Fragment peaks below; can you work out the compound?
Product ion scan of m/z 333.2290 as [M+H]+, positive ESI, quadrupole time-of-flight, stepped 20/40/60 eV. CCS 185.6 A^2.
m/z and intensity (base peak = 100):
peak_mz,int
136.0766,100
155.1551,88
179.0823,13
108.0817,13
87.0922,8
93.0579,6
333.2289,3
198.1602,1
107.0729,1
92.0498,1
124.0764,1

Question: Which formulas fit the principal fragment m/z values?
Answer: 179.0823 C9H11N2O2+; 155.1551 C9H19N2+; 136.0766 C8H10NO+; 108.0817 C7H10N+; 93.0579 C6H7N+; 87.0922 C4H11N2+
Question: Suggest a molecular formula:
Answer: C18H28N4O2
Question: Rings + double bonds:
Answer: 7
Question: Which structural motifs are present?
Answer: tertiary amine; urea; pyridine; piperazine
Question: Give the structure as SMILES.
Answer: C1CN(C(=O)NCc2c(C)cc(C)[nH]c2=O)CCN1C1CCCC1
